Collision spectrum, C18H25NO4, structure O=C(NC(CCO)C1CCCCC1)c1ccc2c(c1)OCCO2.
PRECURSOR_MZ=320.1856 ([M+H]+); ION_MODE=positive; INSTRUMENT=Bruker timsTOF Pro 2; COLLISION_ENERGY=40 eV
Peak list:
high, >30%: m/z 163.0397
mid, 5-30%: m/z 135.0442, 137.0604
low, <5%: m/z 107.0140, 81.0707, 180.0654, 79.0553
